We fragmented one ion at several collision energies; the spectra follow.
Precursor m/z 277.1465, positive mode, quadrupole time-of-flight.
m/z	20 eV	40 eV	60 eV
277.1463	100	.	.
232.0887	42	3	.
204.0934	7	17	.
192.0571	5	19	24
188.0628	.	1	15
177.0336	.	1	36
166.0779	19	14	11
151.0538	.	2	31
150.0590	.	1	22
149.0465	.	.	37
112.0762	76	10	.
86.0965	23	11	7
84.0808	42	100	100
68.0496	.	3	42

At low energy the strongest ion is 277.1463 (C14H18FN4O+), but at high energy 84.0808 (C5H10N+) outgrows it.
{"adduct": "[M+H]+", "fragments": "232.0887 C12H11FN3O+; 204.0934 C11H11FN3+; 192.0571 C9H7FN3O+; 188.0628 C10H7FN3+; 166.0779 C8H9FN3+; 150.0590 C8H7FN2+; 112.0762 C6H10NO+; 86.0965 C5H12N+", "formula": "C14H17FN4O", "smiles": "Cn1c(NC(=O)C2(N(C)C)CC2)nc2cc(F)ccc21", "name": "1-(dimethylamino)-N-(5-fluoro-1-methyl-1H-1,3-benzodiazol-2-yl)cyclopropane-1-carboxamide"}
